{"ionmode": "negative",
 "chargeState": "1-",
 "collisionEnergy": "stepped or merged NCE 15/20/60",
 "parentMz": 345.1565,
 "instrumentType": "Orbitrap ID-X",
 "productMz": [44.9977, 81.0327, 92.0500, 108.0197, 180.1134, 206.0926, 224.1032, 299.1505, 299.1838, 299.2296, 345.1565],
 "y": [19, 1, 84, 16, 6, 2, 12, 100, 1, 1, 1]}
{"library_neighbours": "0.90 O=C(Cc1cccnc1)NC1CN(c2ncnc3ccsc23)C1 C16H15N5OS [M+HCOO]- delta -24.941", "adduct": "[M+HCOO]-", "candidate_formulas": "C16H28OS2 (+0.5 ppm), C16H20N4O2 (-1.1 ppm), C9H17FN10O (+4.0 ppm), C13H26F2O3S (+4.1 ppm), C13H21FN4O3 (-4.9 ppm); 15 CHNOPSFCl formulas within 5 ppm", "formula": "C16H20N4O2", "precursor_ion": "C17H21N4O4-", "rdbe": "9", "groups": "urea; benzene ring; pyrazole", "smiles": "O=C(Nc1ccccc1)Nc1cnn(CC2CCOCC2)c1"}
